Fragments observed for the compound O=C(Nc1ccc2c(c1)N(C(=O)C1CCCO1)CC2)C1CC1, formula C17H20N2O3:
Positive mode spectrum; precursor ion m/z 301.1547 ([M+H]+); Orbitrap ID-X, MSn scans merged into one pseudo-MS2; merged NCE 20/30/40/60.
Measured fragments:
abundant [>30%]: 135.0916 [C8H11N2+]; 203.1179 [C12H15N2O+]. less abundant [5-30%]: 41.0386 [C3H5+]; 65.0385 [C5H5+]; 69.0334 [C4H5O+]; 71.0488 [C4H7O+]; 91.0541 [C7H7+]; 118.0650 [C8H8N+]; 133.0759 [C8H9N2+]; 136.0756; 301.1554 [C17H21N2O3+]. low abundance [<5%]: 93.0572 [C6H7N+]; 106.0650 [C7H8N+]; 107.0603; 117.0572 [C8H7N+]; 119.0729 [C8H9N+]; 134.0838 [C8H10N2+]; 175.1230 [C11H15N2+].
